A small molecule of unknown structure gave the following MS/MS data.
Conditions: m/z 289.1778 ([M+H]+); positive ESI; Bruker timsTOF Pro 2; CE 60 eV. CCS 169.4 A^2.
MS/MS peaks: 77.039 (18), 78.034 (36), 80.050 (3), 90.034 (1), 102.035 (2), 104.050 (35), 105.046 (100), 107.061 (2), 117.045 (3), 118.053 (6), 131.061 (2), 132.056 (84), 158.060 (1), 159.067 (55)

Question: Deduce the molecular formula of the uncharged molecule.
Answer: C14H20N6O
Question: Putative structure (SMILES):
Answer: CC(C)C(C)NC(=O)NCc1cccnc1-n1cncn1
